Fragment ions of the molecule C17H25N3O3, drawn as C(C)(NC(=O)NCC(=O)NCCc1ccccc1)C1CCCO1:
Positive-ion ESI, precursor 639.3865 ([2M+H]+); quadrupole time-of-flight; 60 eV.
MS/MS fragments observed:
- Tall (> 30 %): 122.096 [C8H12N+], 179.120 [C10H15N2O+]
- Medium (5–30 %): 99.080 [C6H11O+], 105.072 [C8H9+], 142.087 [C7H12NO2+]
- Short (≤ 5 %): 116.106, 162.093 [C10H12NO+], 199.110
